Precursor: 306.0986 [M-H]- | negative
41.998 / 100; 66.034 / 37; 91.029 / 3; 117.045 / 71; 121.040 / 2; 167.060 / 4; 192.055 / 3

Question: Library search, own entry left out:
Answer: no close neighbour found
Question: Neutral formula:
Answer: C16H13N5O2
Question: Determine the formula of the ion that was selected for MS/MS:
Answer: C16H12N5O2-
Question: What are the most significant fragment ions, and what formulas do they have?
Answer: 117.045 C7H5N2-, 66.034 C4H4N-, 41.998 CNO-
Question: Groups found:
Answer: amide; nitrile; benzene ring
Question: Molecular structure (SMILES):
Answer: Cc1nc(Cn2cccc2C(=O)Nc2cccc(C#N)c2)no1
Question: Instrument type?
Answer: Orbitrap ID-X
Question: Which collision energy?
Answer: NCE 60
